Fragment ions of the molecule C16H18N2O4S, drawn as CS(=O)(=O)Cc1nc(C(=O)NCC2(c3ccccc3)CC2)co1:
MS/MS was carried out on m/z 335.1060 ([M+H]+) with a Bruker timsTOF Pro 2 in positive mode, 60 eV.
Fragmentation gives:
91.0551 100 C7H7+
109.0168 61 C5H3NO2+
116.0628 26 C9H8+
115.0551 19 C9H7+
103.0557 16 C8H7+
129.0704 13 C10H9+
81.0220 10 C4H3NO+
131.0866 9 C10H11+
128.0633 8 C10H8+
188.0025 3 C6H6NO4S+
77.0395 3 C6H5+
127.0548 2 C10H7+
Collision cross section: 182.3
